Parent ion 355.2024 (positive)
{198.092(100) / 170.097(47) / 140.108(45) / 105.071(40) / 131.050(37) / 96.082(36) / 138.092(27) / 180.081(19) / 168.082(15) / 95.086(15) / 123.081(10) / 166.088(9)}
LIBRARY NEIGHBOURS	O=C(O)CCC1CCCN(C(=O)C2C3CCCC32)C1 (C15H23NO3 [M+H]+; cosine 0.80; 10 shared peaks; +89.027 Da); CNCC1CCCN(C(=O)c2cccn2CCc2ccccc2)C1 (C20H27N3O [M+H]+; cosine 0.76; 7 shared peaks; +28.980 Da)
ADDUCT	[M+H]+
NEUTRAL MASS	354.1943
FORMULA	C21H26N2O3
SMILES	O=C(O)CCC1CCCN(C(=O)c2cccn2CCc2ccccc2)C1
INSTRUMENT	Bruker timsTOF Pro 2
COLLISION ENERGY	40 eV
CCS	180.7
